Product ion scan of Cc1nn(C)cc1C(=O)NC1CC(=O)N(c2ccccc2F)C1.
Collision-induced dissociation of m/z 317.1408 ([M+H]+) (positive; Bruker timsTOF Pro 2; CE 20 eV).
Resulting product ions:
big peaks	178.067
mid-size peaks	123.056; 140.083; 317.140
Collision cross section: 174.9
